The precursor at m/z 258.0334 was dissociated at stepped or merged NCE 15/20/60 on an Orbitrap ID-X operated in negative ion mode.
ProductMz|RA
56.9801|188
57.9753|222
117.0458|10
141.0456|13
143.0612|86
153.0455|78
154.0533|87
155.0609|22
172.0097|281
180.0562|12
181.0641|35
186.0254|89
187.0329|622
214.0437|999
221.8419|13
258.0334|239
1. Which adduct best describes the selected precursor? [M-H]-
2. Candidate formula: C12H9N3O2S
3. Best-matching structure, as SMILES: O=C([O-])C[n+]1c(-c2cscn2)[nH]c2ccccc21
